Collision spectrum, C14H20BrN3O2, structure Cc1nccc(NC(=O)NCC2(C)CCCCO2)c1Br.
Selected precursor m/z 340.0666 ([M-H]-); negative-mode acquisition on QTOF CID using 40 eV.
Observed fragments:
- >30%: 105.0459 [C6H5N2-],184.9725 [C6H6BrN2-]
- 5-30%: 78.9189 [Br-]
Collision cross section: 173.4
